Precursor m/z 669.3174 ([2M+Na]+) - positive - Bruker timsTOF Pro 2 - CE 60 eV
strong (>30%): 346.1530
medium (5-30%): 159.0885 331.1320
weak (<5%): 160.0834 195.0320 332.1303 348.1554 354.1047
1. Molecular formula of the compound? C19H21N3O2
2. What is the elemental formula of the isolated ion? C38H42N6NaO4+
3. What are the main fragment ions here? 346.1530 C19H21N3NaO2+, 159.0885 C8H12N2Na+
4. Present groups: amide, methoxy, benzene ring, pyridine, indole
5. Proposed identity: 2-(4-methoxy-1H-indol-3-yl)-N-methyl-N-[2-(pyridin-2-yl)ethyl]acetamide
6. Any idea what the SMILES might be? COc1cccc2[nH]cc(CC(=O)N(C)CCc3ccccn3)c12
